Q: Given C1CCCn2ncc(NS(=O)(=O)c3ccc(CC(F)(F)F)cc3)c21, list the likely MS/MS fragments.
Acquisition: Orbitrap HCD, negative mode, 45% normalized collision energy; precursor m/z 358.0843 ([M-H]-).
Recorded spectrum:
63.9619(9),
68.9952(6),
139.0358(3),
159.0421(35),
175.0370(11),
223.0038(100),
294.1219(4),
358.0839(22)
